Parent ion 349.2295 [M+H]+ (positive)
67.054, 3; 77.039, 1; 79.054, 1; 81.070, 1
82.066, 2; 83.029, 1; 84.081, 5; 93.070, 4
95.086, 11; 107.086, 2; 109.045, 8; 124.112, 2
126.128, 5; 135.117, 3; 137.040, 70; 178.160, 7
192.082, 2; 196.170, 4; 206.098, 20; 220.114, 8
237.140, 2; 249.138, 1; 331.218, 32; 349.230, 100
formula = C20H29FN2O2
fragments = 331.218 C20H28FN2O+, 220.114 C13H15FNO+, 206.098 C12H13FNO+, 137.040 C8H6FO+, 126.128 C8H16N+, 109.045 C7H6F+, 95.086 C7H11+, 84.081 C5H10N+
diagnostic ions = 109.045 = fluorobenzyl, 84.081 = tetrahydropyridinium (piperidine type)
rdbe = 7
smiles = OC1(CN2CCC(NC(=O)c3cccc(C)c3F)CC2)CCCCC1
name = 2-fluoro-N-{1-[(1-hydroxycyclohexyl)methyl]piperidin-4-yl}-3-methylbenzamide
instrument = Bruker timsTOF Pro 2
collision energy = stepped 20/40/60 eV
ccs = 186.6
